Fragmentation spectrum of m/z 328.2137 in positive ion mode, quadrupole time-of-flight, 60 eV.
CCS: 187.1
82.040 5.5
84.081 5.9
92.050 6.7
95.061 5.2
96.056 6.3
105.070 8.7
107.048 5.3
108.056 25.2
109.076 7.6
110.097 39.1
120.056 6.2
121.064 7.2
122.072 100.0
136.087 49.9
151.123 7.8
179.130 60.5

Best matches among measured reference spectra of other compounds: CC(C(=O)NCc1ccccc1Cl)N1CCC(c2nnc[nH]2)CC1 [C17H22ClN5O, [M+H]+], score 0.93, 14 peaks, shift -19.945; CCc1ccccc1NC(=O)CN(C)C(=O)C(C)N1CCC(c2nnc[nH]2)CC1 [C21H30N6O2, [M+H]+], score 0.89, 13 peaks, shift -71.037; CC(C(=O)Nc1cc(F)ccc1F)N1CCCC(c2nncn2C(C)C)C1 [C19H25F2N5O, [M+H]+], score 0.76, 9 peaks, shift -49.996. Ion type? [M+H]+. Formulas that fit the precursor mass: C18H25N5O (+1.6 ppm), C14H30FNO6 (+2.2 ppm), C12H27F2N5O3 (-5.4 ppm), C15H31F2NO2S (+6.3 ppm), C18H30FNOS (+9.8 ppm); 18 CHNOPSFCl formulas within 10 ppm. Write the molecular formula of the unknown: C18H25N5O. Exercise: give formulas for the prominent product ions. 179.130 C9H15N4+, 136.087 C7H10N3+, 122.072 C6H8N3+, 110.097 C7H12N+, 108.056 C5H6N3+. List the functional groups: amide, tertiary amine, benzene ring, piperidine. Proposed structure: Cc1ccc(CNC(=O)C(C)N2CCC(c3nnc[nH]3)CC2)cc1.
